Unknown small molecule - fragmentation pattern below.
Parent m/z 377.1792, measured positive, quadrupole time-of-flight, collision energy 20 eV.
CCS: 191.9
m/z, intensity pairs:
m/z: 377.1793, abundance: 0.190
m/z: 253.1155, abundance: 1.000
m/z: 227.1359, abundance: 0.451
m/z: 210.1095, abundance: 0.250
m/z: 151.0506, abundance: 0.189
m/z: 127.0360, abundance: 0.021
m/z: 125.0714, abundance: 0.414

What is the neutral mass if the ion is [M+H]+? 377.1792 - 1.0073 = 376.1719 Da.
formula_candidates=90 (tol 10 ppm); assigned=C19H22F2N4O2; error=+2.2 ppm; rdbe=10
Breaking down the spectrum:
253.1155 C13H15F2N2O+, loss of C6H8N2O
227.1359 C12H17F2N2+, loss of C7H6N2O2
210.1095 C12H14F2N+, loss of C7H9N3O2
151.0506 C7H7N2O2+, loss of C12H16F2N2
125.0714 C6H9N2O+, loss of C13H14F2N2O
Fragment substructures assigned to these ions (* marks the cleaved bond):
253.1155 *C(=O)NC1CCCN(Cc2c(F)cccc2F)C1
227.1359 *NC1CCCN(Cc2c(F)cccc2F)C1
210.1095 *C1CCCN(Cc2c(F)cccc2F)C1
151.0506 *C(=O)Nc1cccn(C)c1=O
Correct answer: Cn1cccc(NC(=O)NC2CCCN(Cc3c(F)cccc3F)C2)c1=O with formula C19H22F2N4O2
